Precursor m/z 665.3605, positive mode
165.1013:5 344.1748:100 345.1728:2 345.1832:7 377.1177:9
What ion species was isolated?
[2M+Na]+
Monoisotopic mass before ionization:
321.1853
Molecular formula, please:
C17H24FN3O2
Interpreted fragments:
344.1748 C17H24FN3NaO2+, 165.1013 C9H13N2O+
In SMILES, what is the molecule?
Cc1ccc(C(C)NC(=O)N2CCCC(CC(N)=O)C2)cc1F
MS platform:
Bruker timsTOF Pro 2
Energy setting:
60 eV
CCS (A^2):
240.6
